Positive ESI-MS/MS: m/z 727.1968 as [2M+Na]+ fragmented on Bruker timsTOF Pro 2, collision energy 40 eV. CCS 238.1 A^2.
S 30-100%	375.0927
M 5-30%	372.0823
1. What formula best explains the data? C17H15F3N2O3
2. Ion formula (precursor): C34H30F6N4NaO6+
